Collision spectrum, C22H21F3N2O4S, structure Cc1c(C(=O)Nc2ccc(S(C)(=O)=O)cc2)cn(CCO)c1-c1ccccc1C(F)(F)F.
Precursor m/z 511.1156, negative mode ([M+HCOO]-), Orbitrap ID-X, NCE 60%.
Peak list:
mz <- c(41.998, 44.998, 63.962, 68.995, 107.037, 122.025, 153.058, 155.004, 168.081, 170.028, 184.056, 196.007, 198.072, 224.069, 286.110, 302.105, 322.091, 365.095)
intensity <- c(3, 3, 3, 71, 3, 20, 3, 20, 18, 100, 12, 3, 3, 24, 30, 5, 3, 34)
annotation <- c("CNO-", NA, "O2S-", "CF3-", NA, NA, NA, "C6H5NO2S-", "C12H10N-", "C7H8NO2S-", NA, "C8H6NO3S-", NA, "C12H9F3N-", NA, NA, NA, NA)
